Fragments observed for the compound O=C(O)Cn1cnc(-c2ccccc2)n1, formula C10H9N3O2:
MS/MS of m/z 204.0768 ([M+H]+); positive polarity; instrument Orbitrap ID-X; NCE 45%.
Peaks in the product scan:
+++ [> 30 %]:
104.0495 / 146.0714 [C8H8N3+] / 131.0605
++ [5–30 %]:
204.0772 [C10H10N3O2+] / 158.0715 [C9H8N3+] / 119.0606
+ [≤ 5 %]:
95.0492 / 55.0291
